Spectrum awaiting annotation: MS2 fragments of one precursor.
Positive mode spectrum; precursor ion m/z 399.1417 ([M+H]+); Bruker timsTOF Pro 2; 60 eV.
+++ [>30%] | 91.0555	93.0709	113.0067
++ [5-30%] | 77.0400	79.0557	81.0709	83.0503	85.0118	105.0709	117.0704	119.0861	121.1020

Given [M+H]+, one obtains M = 399.1417 - 1.0073 = 398.1344 Da.
Formula: C18H26N2O4S2, +2.6 ppm, RDBE 7 (one of 159 candidates at 10 ppm).
Breaking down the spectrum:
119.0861 C9H11+, loss of C9H16N2O4S2
105.0709 C8H9+, loss of C10H18N2O4S2
93.0709 C7H9+, loss of C11H18N2O4S2
91.0555 C7H7+, loss of C11H20N2O4S2
85.0118 C4H5S+, loss of C14H22N2O4S
83.0503 C5H7O+, loss of C13H20N2O3S2
81.0709 C6H9+, loss of C12H18N2O4S2
79.0557 C6H7+, loss of C12H20N2O4S2
77.0400 C6H5+, loss of C12H22N2O4S2
Fragment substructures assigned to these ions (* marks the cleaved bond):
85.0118 *c1ccc(*)s1
83.0503 *C1CCOCC1
The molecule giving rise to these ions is CS(=O)(=O)c1ccc(CNC(=O)N2CC3(CCC3)C2C2CCOCC2)s1 (C18H26N2O4S2).
